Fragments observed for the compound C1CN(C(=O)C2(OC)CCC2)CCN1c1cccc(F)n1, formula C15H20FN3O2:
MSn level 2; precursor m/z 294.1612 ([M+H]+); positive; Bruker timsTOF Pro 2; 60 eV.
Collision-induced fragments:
76.0209	56
80.0494	29	C5H6N+
85.0657	430	C5H9O+
93.0454	35
96.0255	999	C5H3FN+
123.0359	32	C6H4FN2+
123.0421	30
136.0435	30	C7H5FN2+
137.0520	96	C7H6FN2+
139.0679	155	C7H8FN2+
143.0605	35	C9H7N2+
149.0520	88	C8H6FN2+
151.0650	55
164.0633	30	C8H7FN3+
165.0826	116	C9H10FN2+
166.0785	46	C8H9FN3+
CCS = 163.0
